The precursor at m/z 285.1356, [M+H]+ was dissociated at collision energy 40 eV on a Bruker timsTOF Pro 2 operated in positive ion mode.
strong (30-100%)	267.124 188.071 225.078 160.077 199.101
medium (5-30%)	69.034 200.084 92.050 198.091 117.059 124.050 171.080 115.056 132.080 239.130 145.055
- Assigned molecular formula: C15H16N4O2
- What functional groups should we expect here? amide, benzene ring, pyrazole
- Compound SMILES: c1ccc(C(=O)Nc2ccn(C)n2)cc1NC(=O)C1CC1
